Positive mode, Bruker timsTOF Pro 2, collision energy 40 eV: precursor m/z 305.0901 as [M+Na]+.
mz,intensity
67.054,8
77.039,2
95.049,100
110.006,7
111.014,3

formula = C16H14N2O3
smiles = COc1ccc(NC(=O)COc2ccccc2C#N)cc1
